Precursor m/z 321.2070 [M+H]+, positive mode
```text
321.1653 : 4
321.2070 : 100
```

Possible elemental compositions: C10H22F2N10 (+0.1 ppm), C12H28N6O2S (+0.9 ppm), C20H24N4 (-1.2 ppm), C17H33FS2 (-3.3 ppm); 9 CHNOPSFCl formulas within 5 ppm. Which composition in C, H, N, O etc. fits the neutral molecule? C20H24N4. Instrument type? Orbitrap ID-X. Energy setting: NCE 20%.
